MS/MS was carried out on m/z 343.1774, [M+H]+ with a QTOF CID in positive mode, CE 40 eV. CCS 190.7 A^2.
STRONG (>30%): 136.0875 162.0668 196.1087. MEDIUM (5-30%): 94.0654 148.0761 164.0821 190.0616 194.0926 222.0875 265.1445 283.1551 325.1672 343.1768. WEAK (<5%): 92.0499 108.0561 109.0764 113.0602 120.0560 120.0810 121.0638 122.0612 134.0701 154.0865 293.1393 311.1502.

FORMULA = C18H22N4O3
SMILES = COC(=O)C1CCc2nnc(C(=O)Nc3ccc(C)c(C)c3)n2CC1
